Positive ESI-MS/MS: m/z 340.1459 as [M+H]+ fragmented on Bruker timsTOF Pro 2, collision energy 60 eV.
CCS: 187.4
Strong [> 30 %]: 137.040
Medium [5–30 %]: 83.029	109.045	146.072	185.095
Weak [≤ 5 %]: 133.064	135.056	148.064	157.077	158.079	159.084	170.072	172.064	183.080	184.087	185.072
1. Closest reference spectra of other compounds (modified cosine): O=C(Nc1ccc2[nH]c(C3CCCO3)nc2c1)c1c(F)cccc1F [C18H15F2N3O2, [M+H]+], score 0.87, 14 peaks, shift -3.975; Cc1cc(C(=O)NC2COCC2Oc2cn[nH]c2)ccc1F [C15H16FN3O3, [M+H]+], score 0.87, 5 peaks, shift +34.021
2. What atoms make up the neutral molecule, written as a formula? C19H18FN3O2
3. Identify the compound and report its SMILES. Cc1ccc(C(=O)Nc2ccc3[nH]c(C4CCCO4)nc3c2)c(F)c1
